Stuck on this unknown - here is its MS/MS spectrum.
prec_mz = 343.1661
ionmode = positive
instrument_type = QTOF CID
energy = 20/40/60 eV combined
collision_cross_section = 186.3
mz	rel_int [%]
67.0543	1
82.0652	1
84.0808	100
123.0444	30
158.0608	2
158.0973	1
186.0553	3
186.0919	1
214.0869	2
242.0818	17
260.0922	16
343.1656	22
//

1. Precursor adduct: [M+H]+
2. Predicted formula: C19H22N2O4
3. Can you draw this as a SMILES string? CCc1ccc(C(=O)Nc2cccc(C(=O)OC3CCNCC3)c2)o1
